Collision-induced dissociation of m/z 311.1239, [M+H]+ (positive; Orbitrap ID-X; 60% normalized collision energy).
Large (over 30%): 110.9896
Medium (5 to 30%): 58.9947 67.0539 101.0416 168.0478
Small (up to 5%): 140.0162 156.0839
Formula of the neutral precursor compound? C15H22N2OS2. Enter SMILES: O=C(c1cccs1)N1CCCN(C2CCSCC2)CC1.
